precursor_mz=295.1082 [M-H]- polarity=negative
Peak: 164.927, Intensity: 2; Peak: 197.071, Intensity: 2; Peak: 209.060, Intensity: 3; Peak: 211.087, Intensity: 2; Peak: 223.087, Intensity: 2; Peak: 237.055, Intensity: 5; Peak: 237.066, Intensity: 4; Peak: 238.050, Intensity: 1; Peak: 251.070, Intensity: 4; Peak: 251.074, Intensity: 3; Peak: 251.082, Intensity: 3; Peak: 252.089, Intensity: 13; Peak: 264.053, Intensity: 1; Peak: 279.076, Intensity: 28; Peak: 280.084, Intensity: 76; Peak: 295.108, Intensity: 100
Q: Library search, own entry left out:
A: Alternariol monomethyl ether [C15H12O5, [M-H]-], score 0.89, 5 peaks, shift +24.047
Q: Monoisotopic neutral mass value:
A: 296.1161
Q: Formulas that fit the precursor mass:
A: C17H16N2O3 (-2.1 ppm), C9H18ClFN6O2 (-3.1 ppm), C17H19ClF2 (+3.9 ppm), C10H16N8OS (-4.4 ppm), C10H22ClN4O2P (-4.8 ppm); 17 CHNOPSFCl formulas within 5 ppm
Q: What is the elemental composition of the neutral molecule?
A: C17H16N2O3
Q: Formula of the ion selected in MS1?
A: C17H15N2O3-
Q: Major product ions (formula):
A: 280.084 C16H12N2O3-; 279.076 C16H11N2O3-; 252.089 C15H12N2O2-; 237.066 C14H9N2O2-
Q: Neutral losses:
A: CH3 (a methyl radical) to 280.084
Q: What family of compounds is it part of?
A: Organoheterocyclic compounds > Azoles > Pyrazoles
Q: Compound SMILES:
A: COc1ccc(-c2c(-c3ccc(O)cc3O)n[nH]c2C)cc1
Q: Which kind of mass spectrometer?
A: Orbitrap ID-X, MSn scans merged into one pseudo-MS2
Q: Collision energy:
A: NCE 20/40/45/60 merged
